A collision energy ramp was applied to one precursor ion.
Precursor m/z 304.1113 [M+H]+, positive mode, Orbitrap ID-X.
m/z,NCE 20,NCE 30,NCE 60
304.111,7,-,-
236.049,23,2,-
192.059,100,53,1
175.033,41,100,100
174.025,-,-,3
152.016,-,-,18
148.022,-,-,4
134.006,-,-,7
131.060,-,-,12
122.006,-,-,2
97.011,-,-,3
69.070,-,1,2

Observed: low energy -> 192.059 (C9H10N3S+) base peak; high energy -> 175.033 (C9H7N2S+) base peak.
- Anyone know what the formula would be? C15H17N3O2S
- Resolved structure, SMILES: O=C(NCc1nccnc1-c1ccsc1)OC1CCCC1
